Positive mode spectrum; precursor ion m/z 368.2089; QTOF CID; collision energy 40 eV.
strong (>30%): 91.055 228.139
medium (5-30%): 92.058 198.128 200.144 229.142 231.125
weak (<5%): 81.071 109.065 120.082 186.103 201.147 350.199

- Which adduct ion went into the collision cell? [M+H]+
- Anyone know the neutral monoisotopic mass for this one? 367.2008
- Which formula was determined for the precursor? C20H26N5O2+
- Assign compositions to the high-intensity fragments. 231.125 C12H15N4O+; 228.139 C15H18NO+; 200.144 C14H18N+; 198.128 C14H16N+; 91.055 C7H7+
- Fragment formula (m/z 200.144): C14H18N+
- Name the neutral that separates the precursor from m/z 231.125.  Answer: C8H11NO
- Telltale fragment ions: 91.055 = benzyl/tropylium
- Formula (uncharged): C20H25N5O2
- Number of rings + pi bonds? 11
- Predicted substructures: amide; tertiary amine; benzene ring; pyrrolidine; pyrazole
- Suggested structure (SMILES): NC(=O)Cn1cc(NC(=O)C23CCCC2CN(Cc2ccccc2)C3)cn1
